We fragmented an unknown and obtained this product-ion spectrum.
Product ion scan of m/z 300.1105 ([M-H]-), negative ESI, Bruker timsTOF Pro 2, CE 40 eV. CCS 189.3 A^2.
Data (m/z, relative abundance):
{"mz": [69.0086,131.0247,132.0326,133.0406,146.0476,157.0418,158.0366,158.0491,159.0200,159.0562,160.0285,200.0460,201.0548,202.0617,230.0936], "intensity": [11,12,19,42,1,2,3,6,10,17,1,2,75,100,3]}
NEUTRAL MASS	301.1175
PRECURSOR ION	C14H14N5O3-
FRAGMENTS	202.0617 C10H8N3O2-, 159.0562 C9H7N2O-, 133.0406 C7H5N2O-, 131.0247 C7H3N2O-, 69.0086 C2HN2O-
FORMULA	C14H15N5O3
RDBE	10
GROUPS	amide; benzene ring; imidazole
SMILES	CCOc1nc2cc(C(=O)NC(C)c3ncon3)ccc2[nH]1
